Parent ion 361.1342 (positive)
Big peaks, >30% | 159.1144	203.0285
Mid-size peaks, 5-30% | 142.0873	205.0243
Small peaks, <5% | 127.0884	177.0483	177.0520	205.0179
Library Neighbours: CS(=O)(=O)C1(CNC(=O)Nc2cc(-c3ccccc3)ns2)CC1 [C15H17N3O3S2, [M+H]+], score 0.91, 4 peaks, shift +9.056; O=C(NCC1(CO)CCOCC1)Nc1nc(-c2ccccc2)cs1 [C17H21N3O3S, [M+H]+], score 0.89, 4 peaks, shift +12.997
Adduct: [M+H]+
Candidate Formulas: C18H26Cl2O3 (+2.8 ppm), C9H25ClN8OS2 (-3.3 ppm), C16H28Cl2F2S (+3.4 ppm), C17H20N4O3S (+3.6 ppm), C18H23ClF2O3 (-9.6 ppm); 93 CHNOPSFCl formulas within 10 ppm
Formula: C17H20N4O3S
Fragments: 203.0285 C10H7N2OS+, 177.0483 C9H9N2S+, 159.1144 C7H15N2O2+, 142.0873 C7H12NO2+
Rdbe: 10
Smiles: COC(=O)N1CCC(NC(=O)Nc2nc(-c3ccccc3)cs2)CC1
Name: methyl 4-{[(4-phenyl-1,3-thiazol-2-yl)carbamoyl]amino}piperidine-1-carboxylate
Instrument: Bruker timsTOF Pro 2
Collision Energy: 20 eV
Ccs: 188.6
